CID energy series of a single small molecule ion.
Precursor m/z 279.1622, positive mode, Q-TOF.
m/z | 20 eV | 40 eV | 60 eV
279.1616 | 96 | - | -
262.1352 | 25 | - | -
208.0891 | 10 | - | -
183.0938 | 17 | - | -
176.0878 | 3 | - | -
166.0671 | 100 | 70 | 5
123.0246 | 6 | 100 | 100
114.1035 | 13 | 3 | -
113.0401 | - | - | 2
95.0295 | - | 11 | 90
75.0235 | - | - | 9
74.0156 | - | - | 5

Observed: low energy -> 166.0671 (C9H9FNO+) base peak; high energy -> 123.0246 (C7H4FO+) base peak.
Which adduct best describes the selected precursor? [M+H]+
For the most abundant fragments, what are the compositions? 262.1352 C14H17FN3O+, 166.0671 C9H9FNO+, 123.0246 C7H4FO+, 114.1035 C5H12N3+, 95.0295 C6H4F+
Chemical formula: C14H19FN4O
Connectivity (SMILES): C=C(C)CNC(N)=NCCNC(=O)c1ccc(F)cc1
